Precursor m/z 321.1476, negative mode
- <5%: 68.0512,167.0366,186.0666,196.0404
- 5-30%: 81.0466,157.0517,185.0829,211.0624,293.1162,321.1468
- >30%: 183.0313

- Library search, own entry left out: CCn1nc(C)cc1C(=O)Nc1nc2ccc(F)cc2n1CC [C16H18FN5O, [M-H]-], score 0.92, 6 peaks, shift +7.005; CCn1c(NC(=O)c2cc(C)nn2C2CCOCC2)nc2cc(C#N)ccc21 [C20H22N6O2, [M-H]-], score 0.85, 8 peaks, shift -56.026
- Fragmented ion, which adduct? [M-H]-
- Which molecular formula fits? C17H18N6O
- Main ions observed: 183.0313 C9H3N4O-; 157.0517 C8H5N4-; 81.0466 C4H5N2-
- SMILES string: CCn1nc(C)cc1C(=O)Nc1nc2cc(C#N)ccc2n1CC
- Name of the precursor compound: N-(5-cyano-1-ethyl-1H-1,3-benzodiazol-2-yl)-1-ethyl-3-methyl-1H-pyrazole-5-carboxamide
- Which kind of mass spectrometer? Bruker timsTOF Pro 2
- Which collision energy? 40 eV
- Collision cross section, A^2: 182.8
